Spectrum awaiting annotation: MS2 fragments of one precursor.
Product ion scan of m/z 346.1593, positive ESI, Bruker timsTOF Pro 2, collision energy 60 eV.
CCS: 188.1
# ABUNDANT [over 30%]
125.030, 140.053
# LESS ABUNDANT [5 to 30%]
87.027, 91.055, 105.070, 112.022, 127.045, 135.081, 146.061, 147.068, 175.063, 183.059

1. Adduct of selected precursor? [M+H]+
2. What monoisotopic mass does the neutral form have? 345.1511
3. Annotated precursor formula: C18H24N3O2S+
4. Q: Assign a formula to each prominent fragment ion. 140.053 C7H10NS+; 135.081 C9H11O+; 125.030 C6H7NS+
5. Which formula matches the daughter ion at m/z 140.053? C7H10NS+
6. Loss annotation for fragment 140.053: C11H14N2O2
7. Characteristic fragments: 91.055 = benzyl/tropylium
8. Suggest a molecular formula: C18H23N3O2S
9. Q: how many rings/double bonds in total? 9
10. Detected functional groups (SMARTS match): methoxy, urea, benzene ring, thiazole
11. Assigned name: N-[2-(5-ethyl-1,3-thiazol-2-yl)ethyl]-5-methoxy-1,2,3,4-tetrahydroisoquinoline-2-carboxamide
12. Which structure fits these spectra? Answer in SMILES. CCc1cnc(CCNC(=O)N2CCc3c(cccc3OC)C2)s1
